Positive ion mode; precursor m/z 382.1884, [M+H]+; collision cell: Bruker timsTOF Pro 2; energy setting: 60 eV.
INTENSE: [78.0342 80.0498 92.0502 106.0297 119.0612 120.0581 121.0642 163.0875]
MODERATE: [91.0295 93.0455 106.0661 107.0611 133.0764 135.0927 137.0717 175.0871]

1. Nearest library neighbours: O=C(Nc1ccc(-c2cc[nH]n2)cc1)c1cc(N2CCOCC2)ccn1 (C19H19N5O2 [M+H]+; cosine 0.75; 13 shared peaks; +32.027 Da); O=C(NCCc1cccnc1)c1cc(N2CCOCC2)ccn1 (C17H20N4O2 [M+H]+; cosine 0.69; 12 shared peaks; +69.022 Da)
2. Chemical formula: C20H23N5O3
3. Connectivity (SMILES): n1oc2nc(C(C)C)cc(C(=O)Nc3ccc(N4CCOCC4)cn3)c2c1C
